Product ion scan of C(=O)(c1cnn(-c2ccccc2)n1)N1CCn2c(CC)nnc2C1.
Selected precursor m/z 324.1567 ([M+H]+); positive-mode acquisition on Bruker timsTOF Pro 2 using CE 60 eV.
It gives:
Product m/z: 117.0451 172.0507 89.0388 116.0496 77.0389 90.0343 65.0388 110.0725 124.0867 92.0490
RA: 1.000 0.975 0.648 0.639 0.259 0.228 0.071 0.052 0.034 0.024
Ion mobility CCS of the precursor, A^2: 183.3
